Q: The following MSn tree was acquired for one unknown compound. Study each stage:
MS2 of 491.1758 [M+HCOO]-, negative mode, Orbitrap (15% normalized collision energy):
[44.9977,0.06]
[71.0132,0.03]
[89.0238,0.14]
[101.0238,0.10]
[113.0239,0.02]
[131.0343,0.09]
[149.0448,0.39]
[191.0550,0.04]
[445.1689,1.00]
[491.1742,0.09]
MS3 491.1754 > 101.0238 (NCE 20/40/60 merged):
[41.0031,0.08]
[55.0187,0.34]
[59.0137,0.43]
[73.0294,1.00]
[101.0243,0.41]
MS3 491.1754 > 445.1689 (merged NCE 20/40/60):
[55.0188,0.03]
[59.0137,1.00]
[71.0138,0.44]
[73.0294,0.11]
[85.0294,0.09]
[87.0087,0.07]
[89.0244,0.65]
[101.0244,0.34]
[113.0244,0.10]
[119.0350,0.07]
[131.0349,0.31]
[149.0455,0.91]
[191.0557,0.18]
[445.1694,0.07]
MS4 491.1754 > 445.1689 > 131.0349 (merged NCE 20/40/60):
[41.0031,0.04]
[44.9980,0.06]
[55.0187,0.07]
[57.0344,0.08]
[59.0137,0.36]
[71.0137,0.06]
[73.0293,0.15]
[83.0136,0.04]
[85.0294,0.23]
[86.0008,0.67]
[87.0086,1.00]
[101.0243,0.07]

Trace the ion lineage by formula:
C21H31O13- -(C17H26O10)-> C4H5O3-
C21H31O13- -(CH2O2)-> C20H29O11- -(C15H22O7)-> C5H7O4-
Q: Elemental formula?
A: C20H30O11
Q: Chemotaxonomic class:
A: Carbohydrates and carbohydrate conjugates
Q: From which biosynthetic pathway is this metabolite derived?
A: Shikimates and Phenylpropanoids; Phenylethanoids (C6-C2); Phenylethanoids
Q: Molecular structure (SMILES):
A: COc1ccc(CCOC2OC(COC3OCC(O)C(O)C3O)C(O)C(O)C2O)cc1
Q: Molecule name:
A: 2-(4-methoxyphenyl)ethyl 6-O-a-L-arabinopyranosyl-b-D-glucopyranoside
Q: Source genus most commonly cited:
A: Rhodiola
